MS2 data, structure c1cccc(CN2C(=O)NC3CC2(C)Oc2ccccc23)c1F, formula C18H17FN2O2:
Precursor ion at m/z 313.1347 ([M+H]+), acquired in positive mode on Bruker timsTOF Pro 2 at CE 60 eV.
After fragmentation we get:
91.055:110[C7H7+] 115.055:223[C9H7+] 117.071:62 127.055:44 144.058:37 145.066:999
CCS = 164.8
